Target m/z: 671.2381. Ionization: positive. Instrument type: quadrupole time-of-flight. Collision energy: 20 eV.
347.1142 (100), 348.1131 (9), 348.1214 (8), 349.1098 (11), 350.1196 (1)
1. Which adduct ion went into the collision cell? [2M+Na]+
2. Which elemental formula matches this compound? C14H20N4O3S
3. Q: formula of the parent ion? C28H40N8NaO6S2+
